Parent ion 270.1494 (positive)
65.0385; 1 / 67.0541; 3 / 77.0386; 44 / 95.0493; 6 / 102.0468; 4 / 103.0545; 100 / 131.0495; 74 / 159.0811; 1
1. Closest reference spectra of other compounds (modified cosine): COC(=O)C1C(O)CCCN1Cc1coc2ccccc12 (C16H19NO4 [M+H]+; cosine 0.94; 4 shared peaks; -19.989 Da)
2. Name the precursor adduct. [M+H-NH3]+
3. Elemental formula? C17H22N2O2
4. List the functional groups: amide; benzene ring
5. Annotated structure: O=C(NC1CCCC1C(N)=O)c1ccc(C2CCC2)cc1
6. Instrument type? Bruker timsTOF Pro 2
7. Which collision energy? 60 eV
8. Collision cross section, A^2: 168.1
